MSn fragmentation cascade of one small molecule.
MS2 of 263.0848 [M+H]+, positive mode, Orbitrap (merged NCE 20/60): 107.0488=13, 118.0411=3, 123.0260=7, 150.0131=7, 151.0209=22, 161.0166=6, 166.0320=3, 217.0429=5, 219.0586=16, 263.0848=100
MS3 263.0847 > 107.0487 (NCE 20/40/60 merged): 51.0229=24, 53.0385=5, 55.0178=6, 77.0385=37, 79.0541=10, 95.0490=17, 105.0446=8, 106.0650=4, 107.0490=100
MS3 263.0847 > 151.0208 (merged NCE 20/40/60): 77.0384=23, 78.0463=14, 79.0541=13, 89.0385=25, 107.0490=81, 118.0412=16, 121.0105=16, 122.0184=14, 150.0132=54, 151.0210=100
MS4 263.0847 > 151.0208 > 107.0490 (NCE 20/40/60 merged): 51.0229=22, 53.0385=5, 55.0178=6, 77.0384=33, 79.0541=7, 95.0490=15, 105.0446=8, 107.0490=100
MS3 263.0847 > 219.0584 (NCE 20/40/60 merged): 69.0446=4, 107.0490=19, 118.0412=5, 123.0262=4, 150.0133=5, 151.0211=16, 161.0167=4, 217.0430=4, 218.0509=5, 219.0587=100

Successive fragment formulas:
C13H15N2O2S+ -(C2H4O)-> C11H11N2OS+
Question: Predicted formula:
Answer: C13H14N2O2S
Question: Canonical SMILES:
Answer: Oc1ccc(-c2csc(N3CCOCC3)n2)cc1
